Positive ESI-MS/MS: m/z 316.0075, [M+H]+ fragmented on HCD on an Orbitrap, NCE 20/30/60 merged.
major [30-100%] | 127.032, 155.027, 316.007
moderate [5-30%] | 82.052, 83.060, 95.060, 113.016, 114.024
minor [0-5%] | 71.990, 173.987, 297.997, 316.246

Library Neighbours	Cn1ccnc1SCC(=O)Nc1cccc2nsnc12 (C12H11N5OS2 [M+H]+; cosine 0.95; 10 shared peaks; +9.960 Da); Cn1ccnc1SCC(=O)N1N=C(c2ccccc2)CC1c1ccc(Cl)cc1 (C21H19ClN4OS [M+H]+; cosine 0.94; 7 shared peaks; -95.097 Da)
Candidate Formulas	C7H8ClF2N5O3S (-0.7 ppm), C12H11Cl2N3OS (+0.7 ppm), C10H4ClF6N3 (+1.4 ppm); 37 CHNOPSFCl formulas within 5 ppm
Formula	C12H11Cl2N3OS
Rdbe	8
Smiles	c1(Cl)cc(Cl)cc(NC(=O)CSc2nccn2C)c1
